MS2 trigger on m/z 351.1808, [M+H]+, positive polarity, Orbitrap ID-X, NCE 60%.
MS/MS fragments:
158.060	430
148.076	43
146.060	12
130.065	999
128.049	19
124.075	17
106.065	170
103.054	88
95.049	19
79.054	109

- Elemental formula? C20H22N4O2
- 2D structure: Cc1cc2ccc(C(=O)NCc3cccc(N4CCOCC4)n3)cn2c1
